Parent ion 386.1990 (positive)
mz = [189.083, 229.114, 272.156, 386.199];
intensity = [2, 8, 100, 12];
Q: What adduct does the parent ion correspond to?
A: [M+H]+
Q: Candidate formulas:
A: C14H32ClN5O3S (+0.7 ppm), C20H24FN5O2 (+0.8 ppm), C12H28FN7O4S (+2.5 ppm), C13H29F2N7S2 (+6.1 ppm), C16H28N5O4P (+9.9 ppm); 58 CHNOPSFCl formulas within 10 ppm
Q: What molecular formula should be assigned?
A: C20H24FN5O2
Q: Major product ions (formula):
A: 272.156 C16H19FN3+; 229.114 C14H14FN2+
Q: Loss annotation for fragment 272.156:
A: C4H6N2O2
Q: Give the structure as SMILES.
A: COCc1noc(CN2Cc3cnn(-c4ccc(F)cc4)c3CC(C)(C)C2)n1
Q: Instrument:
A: Bruker timsTOF Pro 2
Q: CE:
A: 20 eV
Q: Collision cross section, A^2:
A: 194.6
